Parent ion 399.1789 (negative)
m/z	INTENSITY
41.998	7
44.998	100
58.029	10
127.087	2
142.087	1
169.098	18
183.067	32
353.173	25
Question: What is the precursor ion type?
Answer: [M+HCOO]-
Question: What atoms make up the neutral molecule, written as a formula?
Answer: C18H22N6O2
Question: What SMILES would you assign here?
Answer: CC(=O)NC(CC(C)C)c1nc(Cc2nncn2-c2ccccc2)no1
Question: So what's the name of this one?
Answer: N-[(1S)-3-methyl-1-{3-[(4-phenyl-4H-1,2,4-triazol-3-yl)methyl]-1,2,4-oxadiazol-5-yl}butyl]acetamide
Question: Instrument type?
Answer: Orbitrap ID-X
Question: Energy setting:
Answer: NCE 20
